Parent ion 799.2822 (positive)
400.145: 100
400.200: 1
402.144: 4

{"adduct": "[2M+H]+", "neutral_mass": "399.1365", "formula": "C19H21N5O3S", "rdbe": "12", "instrument": "Bruker timsTOF Pro 2", "collision_energy": "20 eV", "ccs": "264.5"}
